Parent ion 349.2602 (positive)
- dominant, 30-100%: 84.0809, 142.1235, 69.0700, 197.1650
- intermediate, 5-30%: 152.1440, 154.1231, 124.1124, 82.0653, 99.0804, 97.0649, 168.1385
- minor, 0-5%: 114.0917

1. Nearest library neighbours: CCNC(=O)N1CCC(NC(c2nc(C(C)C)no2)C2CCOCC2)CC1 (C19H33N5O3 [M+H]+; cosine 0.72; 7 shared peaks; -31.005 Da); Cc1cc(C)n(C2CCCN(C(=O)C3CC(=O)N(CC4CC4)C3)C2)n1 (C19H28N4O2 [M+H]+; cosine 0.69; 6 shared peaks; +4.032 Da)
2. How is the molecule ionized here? [M+H]+
3. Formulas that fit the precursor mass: C19H32N4O2 (+1.1 ppm), C16H33FN4O3 (-2.1 ppm), C17H37N2O3P (-3.6 ppm), C18H37ClN2O2 (-4.1 ppm), C15H28N10 (+8.9 ppm); 14 CHNOPSFCl formulas within 10 ppm
4. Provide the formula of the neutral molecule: C19H32N4O2
5. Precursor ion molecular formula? C19H33N4O2+
6. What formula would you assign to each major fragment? 142.1235 C8H16NO+; 84.0809 C5H10N+; 69.0700 C5H9+
7. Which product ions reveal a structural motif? 84.0809 = tetrahydropyridinium (piperidine type), 69.0700 = prenyl cation
8. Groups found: secondary amine, tertiary amine, piperidine, prenyl
9. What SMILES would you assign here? CC(C)=CCN1CCC(NC(c2nc(C)no2)C2CCOCC2)CC1
10. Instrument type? Bruker timsTOF Pro 2
11. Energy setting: 40 eV
12. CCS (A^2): 187.9
